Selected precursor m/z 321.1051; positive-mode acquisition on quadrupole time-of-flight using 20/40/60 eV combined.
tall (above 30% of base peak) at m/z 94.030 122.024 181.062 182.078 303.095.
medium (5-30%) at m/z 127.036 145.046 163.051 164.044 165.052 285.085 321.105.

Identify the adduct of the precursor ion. [M+H]+. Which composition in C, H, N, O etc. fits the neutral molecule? C16H14F2N2O3. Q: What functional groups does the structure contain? amide, phenol, alcohol, benzene ring, pyridine, pyrrolidine, aryl fluoride. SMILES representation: O=C(c1ncccc1O)N1CC(O)CC1c1cc(F)ccc1F.
